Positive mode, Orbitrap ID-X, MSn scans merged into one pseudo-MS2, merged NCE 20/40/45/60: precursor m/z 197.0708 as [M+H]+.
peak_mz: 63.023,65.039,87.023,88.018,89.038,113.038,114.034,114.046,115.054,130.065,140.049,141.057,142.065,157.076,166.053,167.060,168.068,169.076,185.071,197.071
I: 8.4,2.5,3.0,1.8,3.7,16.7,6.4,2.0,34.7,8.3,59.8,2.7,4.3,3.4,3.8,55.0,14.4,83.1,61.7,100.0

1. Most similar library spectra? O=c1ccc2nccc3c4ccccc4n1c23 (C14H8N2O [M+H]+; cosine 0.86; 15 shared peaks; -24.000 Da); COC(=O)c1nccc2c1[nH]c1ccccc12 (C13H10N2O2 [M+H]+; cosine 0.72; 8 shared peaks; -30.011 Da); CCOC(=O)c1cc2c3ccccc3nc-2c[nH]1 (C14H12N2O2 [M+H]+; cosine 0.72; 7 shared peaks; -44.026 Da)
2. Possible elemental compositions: C12H8N2O (-0.7 ppm), C4H10ClFN6 (-2.2 ppm)
3. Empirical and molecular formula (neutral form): C12H8N2O
4. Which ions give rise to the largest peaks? 169.076 C11H9N2+; 168.068 C11H8N2+; 167.060 C11H7N2+; 166.053 C11H6N2+
5. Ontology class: Harmala alkaloids
6. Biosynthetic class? Alkaloids / Tryptophan alkaloids
7. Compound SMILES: O=Cc1nccc2c1[nH]c1ccccc12
8. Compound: 9H-pyrido[3,4-b]indole-1-carbaldehyde
9. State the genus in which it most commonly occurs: Picrasma
